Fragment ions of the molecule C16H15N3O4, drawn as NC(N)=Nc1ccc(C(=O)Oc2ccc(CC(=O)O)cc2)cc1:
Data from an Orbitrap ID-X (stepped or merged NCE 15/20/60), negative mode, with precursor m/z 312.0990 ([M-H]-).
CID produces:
m/z	norm. int. (%)	label
41.014	4	CHN2-
107.050	100	C7H7O-
226.087	55
240.004	3
268.108	36	C15H14N3O2-
312.097	2	C16H14N3O4-
